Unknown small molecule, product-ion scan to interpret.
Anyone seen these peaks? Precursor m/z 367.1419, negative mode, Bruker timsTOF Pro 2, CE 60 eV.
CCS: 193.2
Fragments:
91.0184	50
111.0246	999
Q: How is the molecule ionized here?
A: [M+HCOO]-
Q: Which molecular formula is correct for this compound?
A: C15H19FN4O3
Q: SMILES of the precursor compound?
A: c1cccc(F)c1OCC(C)NC(=O)NCCc1nc(C)no1
